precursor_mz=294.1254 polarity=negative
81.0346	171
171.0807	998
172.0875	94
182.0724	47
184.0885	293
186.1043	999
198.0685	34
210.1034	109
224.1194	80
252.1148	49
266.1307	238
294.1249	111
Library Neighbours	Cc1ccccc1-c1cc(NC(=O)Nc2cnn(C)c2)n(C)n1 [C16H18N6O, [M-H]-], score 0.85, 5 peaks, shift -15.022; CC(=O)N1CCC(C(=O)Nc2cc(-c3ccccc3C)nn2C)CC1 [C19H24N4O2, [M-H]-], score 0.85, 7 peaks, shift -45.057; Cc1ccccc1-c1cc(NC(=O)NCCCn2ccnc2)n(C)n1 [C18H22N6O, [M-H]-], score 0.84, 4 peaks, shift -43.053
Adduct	[M-H]-
Candidate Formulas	C12H20F3N3S (-1.1 ppm), C17H17N3O2 (+2.0 ppm), C9H18F5N3O2 (+2.6 ppm), C12H18ClN7 (+4.9 ppm), C12H23FNO4P (-7.4 ppm); 22 CHNOPSFCl formulas within 10 ppm
Formula	C17H17N3O2
Fragments	266.1307 C16H16N3O-, 252.1148 C15H14N3O-, 224.1194 C14H14N3-, 198.0685 C11H8N3O-, 186.1043 C11H12N3-, 184.0885 C11H10N3-, 182.0724 C11H8N3-, 81.0346 C5H5O-
Groups	amide, benzene ring, furan, pyrazole
Smiles	Cc1ccccc1-c1cc(NC(=O)c2ccoc2C)n(C)n1
Instrument	Bruker timsTOF Pro 2
Collision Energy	40 eV
Ccs	176.1
